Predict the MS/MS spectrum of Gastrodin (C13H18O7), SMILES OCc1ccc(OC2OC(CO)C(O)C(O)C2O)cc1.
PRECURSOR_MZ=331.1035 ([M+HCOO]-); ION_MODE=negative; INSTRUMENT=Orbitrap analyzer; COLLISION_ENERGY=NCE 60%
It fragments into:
major (> 30 %) | 44.998 [CHO2-]
moderate (5–30 %) | 123.045 [C7H7O2-]
